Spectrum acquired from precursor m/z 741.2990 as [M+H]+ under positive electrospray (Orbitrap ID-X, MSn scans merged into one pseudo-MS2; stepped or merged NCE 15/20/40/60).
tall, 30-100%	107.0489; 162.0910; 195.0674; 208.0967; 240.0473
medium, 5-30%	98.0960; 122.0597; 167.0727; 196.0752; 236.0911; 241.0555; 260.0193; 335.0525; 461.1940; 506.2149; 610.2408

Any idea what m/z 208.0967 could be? C11H14NO3+. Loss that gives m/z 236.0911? C25H35N3O4S2. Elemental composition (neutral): C37H48N4O8S2. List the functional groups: carboxylic acid, amide, phenol, aniline nitrogen, sulfonamide, thioether, benzene ring. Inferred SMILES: c1ccccc1N1CC(CCCC)(CCCC)NS(=O)(=O)c2cc(OCC(=O)NC(C(=O)NC(CC)C(=O)O)c3ccc(O)cc3)c(SC)cc21. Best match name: Odevixibat.
